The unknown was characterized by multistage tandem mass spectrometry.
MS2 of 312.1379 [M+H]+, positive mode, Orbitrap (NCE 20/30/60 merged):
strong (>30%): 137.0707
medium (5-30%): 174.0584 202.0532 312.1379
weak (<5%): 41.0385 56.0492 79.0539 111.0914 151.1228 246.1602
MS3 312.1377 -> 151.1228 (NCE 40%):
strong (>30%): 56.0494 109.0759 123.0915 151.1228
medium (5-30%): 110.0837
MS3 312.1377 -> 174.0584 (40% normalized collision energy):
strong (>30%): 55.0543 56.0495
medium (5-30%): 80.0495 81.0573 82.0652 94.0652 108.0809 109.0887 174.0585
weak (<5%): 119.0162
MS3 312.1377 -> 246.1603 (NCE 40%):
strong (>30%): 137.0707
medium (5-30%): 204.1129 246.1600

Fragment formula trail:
C14H22N3O3S+ -(C7H10N2O)-> C7H12NO2S+
C14H22N3O3S+ -(H2O2S)-> C14H20N3O+
{"formula": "C14H21N3O3S", "smiles": "S1(=O)(=O)CCC(N(CC=C)C(=O)c2c(C)nn(C)c2C)C1"}
